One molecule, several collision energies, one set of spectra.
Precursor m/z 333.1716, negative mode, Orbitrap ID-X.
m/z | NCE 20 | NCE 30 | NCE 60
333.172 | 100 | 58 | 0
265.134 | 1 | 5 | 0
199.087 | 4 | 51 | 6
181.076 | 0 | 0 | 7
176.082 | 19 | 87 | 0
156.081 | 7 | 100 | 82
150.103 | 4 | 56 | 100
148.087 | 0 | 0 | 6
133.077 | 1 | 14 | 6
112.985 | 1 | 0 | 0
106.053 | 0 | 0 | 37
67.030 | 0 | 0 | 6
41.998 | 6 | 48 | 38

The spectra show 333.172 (C20H21N4O-) as the strongest signal at low energy, with 150.103 (C8H12N3-) taking its place at high energy.
{"adduct": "[M-H]-", "fragments": "199.087 C12H11N2O-, 176.082 C9H10N3O-, 156.081 C11H10N-, 150.103 C8H12N3-, 133.077 C8H9N2-, 106.053 C6H6N2-, 41.998 CNO-", "formula": "C20H22N4O", "smiles": "c1cccc(Cc2ccc(C(=O)N3CCCCC3c3ncc[nH]3)[nH]2)c1"}
